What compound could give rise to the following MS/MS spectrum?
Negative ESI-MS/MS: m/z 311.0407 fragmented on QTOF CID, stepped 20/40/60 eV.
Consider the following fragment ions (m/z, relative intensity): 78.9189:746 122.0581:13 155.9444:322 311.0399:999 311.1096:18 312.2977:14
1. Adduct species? [M-H]-
2. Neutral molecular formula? C13H17BrN2O2
3. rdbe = 6
4. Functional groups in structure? amide; methoxy; pyridine; aryl bromide
5. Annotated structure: COC1(C(C)NC(=O)c2cncc(Br)c2)CCC1
